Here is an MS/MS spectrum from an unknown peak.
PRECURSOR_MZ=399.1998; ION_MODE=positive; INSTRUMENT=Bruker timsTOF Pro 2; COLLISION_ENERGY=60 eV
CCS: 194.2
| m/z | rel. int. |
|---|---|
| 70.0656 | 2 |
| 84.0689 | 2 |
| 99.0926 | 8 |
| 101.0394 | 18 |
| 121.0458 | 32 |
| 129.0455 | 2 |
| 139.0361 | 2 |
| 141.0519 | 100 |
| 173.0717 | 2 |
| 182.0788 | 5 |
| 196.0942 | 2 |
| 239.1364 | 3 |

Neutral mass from [M+H]+: 399.1998 - 1.0073 = 398.1925 Da.
Of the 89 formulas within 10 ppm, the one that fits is C22H24F2N4O (+1.8 ppm, RDBE 12).
Annotated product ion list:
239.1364 C13H17F2N2+, loss of C9H8N2O
182.0788 C10H10F2N+, loss of C12H15N3O
141.0519 C8H7F2+, loss of C14H18N4O
99.0926 C5H11N2+, loss of C17H14F2N2O
The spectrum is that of 2-(2-{4-[1-(2,4-difluorophenyl)ethyl]piperazin-1-yl}ethyl)-3,4-dihydroquinazolin-4-one, C22H24F2N4O, SMILES CC(c1ccc(F)cc1F)N1CCN(CCc2nc3ccccc3c(=O)[nH]2)CC1.
